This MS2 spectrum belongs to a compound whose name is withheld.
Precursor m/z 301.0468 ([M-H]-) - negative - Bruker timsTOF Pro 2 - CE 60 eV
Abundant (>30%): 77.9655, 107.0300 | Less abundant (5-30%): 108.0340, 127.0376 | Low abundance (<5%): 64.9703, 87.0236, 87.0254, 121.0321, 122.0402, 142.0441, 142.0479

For [M-H]- the neutral molecule weighs 301.0468 + 1.0073 = 302.0541.
The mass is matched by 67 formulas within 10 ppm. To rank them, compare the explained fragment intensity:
C12H12F2N2O3S +1.3 ppm, 100%
C12H15FN2O2S2 -6.0 ppm, 100%
C9H13F3N2O4S -2.4 ppm, 99%
C9H19ClN2O3S2 +5.0 ppm, 98%
On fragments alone C12H12F2N2O3S and C12H15FN2O2S2 are a draw. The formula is C12H12F2N2O3S (+1.3 ppm, RDBE 7).
Key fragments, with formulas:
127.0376 C7H5F2-, loss of C5H6N2O3S
107.0300 C7H4F-, loss of C5H7FN2O3S
77.9655 NO2S-, loss of C12H11F2NO
Parts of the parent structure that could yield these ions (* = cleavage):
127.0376 *c1cc(F)c(C)cc1F
77.9655 *NS(*)(=O)=O
Verdict: 2,5-difluoro-4-methyl-N-[(3-methyl-1,2-oxazol-5-yl)methyl]benzene-1-sulfonamide, formula C12H12F2N2O3S, SMILES Cc1cc(CNS(=O)(=O)c2cc(F)c(C)cc2F)on1.
